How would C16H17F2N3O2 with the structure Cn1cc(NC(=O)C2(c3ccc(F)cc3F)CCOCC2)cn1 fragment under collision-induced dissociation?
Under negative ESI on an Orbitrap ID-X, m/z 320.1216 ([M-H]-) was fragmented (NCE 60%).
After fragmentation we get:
41.9982 6 CNO-
43.0187 5 C2H3O-
160.0565 8
162.0359 13 C9H5FNO-
173.0394 10
175.0438 21 C10H6FNO-
176.0516 18 C10H7FNO-
185.0524 10
188.0514 8 C11H7FNO-
189.0596 7 C11H8FNO-
190.0675 13 C11H9FNO-
200.0393 6
213.0473 15 C12H6FN2O-
220.0781 100 C12H11FNO2-
